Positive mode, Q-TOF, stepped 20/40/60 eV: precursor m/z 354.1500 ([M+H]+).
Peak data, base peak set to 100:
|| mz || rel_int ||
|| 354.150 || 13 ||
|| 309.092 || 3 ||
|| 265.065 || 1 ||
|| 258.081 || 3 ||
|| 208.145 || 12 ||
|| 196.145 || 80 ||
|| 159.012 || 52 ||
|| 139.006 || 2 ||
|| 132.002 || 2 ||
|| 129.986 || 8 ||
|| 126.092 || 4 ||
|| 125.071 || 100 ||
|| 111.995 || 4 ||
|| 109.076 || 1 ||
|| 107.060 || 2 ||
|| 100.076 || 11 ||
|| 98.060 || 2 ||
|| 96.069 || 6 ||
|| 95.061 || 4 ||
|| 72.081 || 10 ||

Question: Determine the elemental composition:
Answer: C16H21ClFN5O
Question: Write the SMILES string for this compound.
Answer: CCN1CCOC(CNc2ncc(Cl)cc2F)C1c1ccnn1C
